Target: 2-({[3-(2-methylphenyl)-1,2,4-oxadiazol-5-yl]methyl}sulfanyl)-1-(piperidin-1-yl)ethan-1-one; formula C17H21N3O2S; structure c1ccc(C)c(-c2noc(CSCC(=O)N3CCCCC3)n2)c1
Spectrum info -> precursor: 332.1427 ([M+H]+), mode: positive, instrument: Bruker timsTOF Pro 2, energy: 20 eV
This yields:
strong (>30%): 200.0748 172.0800
medium (5-30%): 332.1432 98.0972
weak (<5%): 158.0641
CCS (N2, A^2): 178.7
